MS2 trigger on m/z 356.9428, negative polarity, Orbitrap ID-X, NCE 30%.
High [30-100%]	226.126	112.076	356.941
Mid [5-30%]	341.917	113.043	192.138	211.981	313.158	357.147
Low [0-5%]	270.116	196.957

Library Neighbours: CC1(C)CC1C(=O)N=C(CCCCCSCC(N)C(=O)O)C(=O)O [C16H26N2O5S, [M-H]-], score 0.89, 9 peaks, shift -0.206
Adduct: [M-H]-
Formula: C14H9Cl3N2OS
